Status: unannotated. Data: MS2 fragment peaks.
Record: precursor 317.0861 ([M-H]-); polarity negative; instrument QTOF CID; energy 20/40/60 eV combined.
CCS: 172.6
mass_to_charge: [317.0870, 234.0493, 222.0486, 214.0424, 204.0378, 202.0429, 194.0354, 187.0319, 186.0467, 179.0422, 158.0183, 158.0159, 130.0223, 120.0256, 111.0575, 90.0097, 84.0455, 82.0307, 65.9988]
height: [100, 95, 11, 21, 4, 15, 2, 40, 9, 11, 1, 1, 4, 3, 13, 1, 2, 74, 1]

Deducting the [M-H]- adduct from the precursor gives 317.0861 + 1.0073 = 318.0934 Da.
Taking C15H12F2N4O2 from the 69 candidates at 10 ppm (+1.7 ppm error, RDBE 11).
Going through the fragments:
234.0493 C11H6F2N3O-, loss of C4H5NO
222.0486 C10H6F2N3O-, loss of C5H5NO
214.0424 C11H5FN3O-, loss of C4H6FNO
187.0319 C10H4FN2O-, loss of C5H7FN2O
179.0422 C9H5F2N2-, loss of C6H6N2O2
For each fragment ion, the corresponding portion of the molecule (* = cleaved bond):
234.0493 *CNC(=O)c1c[nH]nc1-c1c(F)cccc1F
222.0486 *NC(=O)c1c[nH]nc1-c1c(F)cccc1F
179.0422 *c1c[nH]nc1-c1c(F)cccc1F
Solution: 3-(2,6-difluorophenyl)-N-[(5-methyl-1,2-oxazol-3-yl)methyl]-1H-pyrazole-4-carboxamide (C15H12F2N4O2), SMILES Cc1cc(CNC(=O)c2c[nH]nc2-c2c(F)cccc2F)no1.
